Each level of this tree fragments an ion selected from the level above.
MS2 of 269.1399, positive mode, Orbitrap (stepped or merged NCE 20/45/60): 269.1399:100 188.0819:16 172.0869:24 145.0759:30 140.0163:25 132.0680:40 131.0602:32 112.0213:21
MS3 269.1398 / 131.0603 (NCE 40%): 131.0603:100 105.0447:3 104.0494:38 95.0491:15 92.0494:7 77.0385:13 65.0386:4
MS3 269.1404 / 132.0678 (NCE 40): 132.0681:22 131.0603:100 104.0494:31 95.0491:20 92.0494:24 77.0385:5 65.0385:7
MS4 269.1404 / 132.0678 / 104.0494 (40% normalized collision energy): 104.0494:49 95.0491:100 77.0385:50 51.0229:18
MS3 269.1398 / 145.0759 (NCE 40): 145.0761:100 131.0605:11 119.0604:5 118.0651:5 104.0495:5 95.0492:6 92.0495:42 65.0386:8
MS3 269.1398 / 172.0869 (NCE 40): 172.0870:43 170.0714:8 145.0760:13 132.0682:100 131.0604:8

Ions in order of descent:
C15H17N4O+, minus C7H10N2O gives C8H7N2+
C15H17N4O+, minus C7H9N2O gives C8H8N2+, minus CH2N gives C7H6N+
C15H17N4O+, minus C6H8N2O gives C9H9N2+
Question: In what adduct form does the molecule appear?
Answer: [M+H]+
Question: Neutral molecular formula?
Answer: C15H16N4O
Question: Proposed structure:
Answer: Cc1nc2ccccc2n1Cc1noc(C2(C)CC2)n1
